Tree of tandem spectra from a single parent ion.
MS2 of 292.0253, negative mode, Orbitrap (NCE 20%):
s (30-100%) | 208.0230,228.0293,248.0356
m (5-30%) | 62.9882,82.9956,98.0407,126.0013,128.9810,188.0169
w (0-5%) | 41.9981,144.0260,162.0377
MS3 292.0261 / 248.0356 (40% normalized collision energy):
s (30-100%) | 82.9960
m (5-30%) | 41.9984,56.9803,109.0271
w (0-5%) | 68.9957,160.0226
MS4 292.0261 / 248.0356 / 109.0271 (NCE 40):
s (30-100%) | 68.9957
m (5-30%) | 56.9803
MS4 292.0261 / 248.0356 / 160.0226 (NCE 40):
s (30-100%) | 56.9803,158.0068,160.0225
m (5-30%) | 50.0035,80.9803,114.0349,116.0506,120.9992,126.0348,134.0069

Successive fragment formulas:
C11H9F3NO3S-, minus CO2 gives C10H9F3NOS-, minus C6H5NOS gives C4H4F3-
C11H9F3NO3S-, minus CO2 gives C10H9F3NOS-, minus CH3F3O gives C9H6NS-
Anyone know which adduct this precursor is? [M-H]-
Proposed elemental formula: C11H10F3NO3S
Annotated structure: C1CN(C(=O)c2cccs2)CC1(C(=O)O)C(F)(F)F
